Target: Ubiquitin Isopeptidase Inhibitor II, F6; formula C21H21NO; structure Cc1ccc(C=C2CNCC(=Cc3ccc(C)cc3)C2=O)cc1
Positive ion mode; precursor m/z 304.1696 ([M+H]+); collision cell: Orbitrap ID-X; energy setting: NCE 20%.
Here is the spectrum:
105.0698, 1.000
119.0490, 0.167
120.0807, 0.353
131.0855, 0.229
143.0855, 0.174
145.0648, 0.248
157.0648, 0.168
174.0915, 0.261
195.1168, 0.461
212.1072, 0.236
259.1482, 0.371
304.1698, 0.543
